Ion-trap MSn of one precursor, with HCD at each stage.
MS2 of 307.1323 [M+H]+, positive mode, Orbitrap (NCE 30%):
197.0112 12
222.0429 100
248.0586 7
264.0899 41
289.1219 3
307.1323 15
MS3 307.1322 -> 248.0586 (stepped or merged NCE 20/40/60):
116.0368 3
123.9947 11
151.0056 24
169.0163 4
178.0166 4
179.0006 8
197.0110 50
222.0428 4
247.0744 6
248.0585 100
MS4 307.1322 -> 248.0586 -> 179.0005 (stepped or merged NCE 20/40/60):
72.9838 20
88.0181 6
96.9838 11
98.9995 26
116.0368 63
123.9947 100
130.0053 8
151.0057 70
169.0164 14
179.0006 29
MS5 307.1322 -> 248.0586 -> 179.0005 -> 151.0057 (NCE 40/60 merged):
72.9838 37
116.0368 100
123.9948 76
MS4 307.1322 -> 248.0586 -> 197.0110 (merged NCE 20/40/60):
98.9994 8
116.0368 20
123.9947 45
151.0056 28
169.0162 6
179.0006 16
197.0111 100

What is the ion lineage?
C15H20ClN4O+ -(C3H9N)-> C12H11ClN3O+ -(C4H7N)-> C8H4ClN2O+ -(CO)-> C7H4ClN2+
formula	C15H19ClN4O
name	1-{6-CHLOROIMIDAZO[1,2-A]PYRIDINE-2-CARBONYL}-4-PROPYLPIPERAZINE
smiles	CCCN1CCN(C(=O)c2cn3cc(Cl)ccc3n2)CC1
